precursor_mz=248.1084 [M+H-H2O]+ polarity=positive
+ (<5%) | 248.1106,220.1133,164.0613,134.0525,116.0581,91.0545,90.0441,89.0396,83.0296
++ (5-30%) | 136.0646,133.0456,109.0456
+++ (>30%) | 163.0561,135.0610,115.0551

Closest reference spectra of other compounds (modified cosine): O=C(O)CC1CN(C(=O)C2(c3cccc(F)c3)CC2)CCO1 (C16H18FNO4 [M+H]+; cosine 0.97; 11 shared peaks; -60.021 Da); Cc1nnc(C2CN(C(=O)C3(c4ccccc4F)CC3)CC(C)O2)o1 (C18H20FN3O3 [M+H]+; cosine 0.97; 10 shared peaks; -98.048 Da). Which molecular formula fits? C14H16FNO3. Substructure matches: carboxylic acid; amide; benzene ring; aryl fluoride. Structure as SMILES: C(C)N(CC(=O)O)C(=O)C1(c2ccccc2F)CC1. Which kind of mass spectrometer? Bruker timsTOF Pro 2. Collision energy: 20/40/60 eV combined. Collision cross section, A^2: 150.2.
